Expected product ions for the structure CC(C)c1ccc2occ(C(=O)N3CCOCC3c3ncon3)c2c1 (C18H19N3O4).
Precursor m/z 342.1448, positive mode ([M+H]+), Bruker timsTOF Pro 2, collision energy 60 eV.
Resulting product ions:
91.0546(68) = C7H7+
115.0547(243) = C9H7+
116.0622(189) = C9H8+
144.0574(1000)
172.0527(83)
187.0763(740) = C12H11O2+
